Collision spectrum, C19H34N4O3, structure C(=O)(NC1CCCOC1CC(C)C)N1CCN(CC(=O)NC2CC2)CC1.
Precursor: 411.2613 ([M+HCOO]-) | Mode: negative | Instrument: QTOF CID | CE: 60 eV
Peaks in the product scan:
strong (>30%): 182.129
medium (5-30%): 70.029 80.050 125.071 180.115
